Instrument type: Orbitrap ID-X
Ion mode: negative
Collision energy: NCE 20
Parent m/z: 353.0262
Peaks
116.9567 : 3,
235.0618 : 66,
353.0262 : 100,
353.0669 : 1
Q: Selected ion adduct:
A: [M-H]-
Q: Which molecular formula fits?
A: C17H11ClN4OS
Q: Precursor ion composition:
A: C17H10ClN4OS-
Q: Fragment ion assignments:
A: 235.0618 C13H7N4O-; 116.9567 C4H2ClS-
Q: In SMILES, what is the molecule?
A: O=C(Nc1ccc(-c2nc3ccncc3[nH]2)cc1)c1cc(Cl)cs1
